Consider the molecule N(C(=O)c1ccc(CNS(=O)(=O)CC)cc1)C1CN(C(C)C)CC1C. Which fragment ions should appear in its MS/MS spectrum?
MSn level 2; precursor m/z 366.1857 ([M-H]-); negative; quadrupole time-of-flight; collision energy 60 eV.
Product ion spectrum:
245.1652=100
63.9630=27
77.9661=22
272.1755=11
93.0028=11
125.0744=5
160.0778=5
281.0949=4
Ion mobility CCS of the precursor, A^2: 205.6
